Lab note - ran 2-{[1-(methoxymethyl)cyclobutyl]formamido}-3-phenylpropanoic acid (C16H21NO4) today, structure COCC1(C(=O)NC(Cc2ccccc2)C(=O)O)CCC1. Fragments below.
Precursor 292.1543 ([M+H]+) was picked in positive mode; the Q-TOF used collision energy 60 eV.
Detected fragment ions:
m/z: 65.039; 67.054; 69.070; 71.049; 77.038; 79.054; 91.054; 93.070; 99.081; 101.039; 103.054; 119.074; 120.081; 128.049
rel. int.: 22; 100; 2; 4; 25; 11; 9; 6; 12; 6; 76; 3; 37; 35
annotation: C5H5+; C5H7+; C5H9+; C4H7O+; C6H5+; C6H7+; C7H7+; C7H9+; C6H11O+; C8H5+; C8H7+; C8H9N+; C8H10N+; C9H6N+
